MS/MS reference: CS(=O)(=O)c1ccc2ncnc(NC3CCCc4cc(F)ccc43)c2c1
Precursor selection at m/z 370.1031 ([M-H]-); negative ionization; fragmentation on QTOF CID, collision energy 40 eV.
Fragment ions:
222.034 <100> [C9H8N3O2S-] 143.049 <26> 220.019 <5> [C9H6N3O2S-] 291.118 <4> [C18H14FN3-] 207.010 <4> [C8H5N3O2S-] 194.015 <3> [C8H6N2O2S-] 370.104 <3> [C19H17FN3O2S-] 159.044 <2>
Collision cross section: 189.3
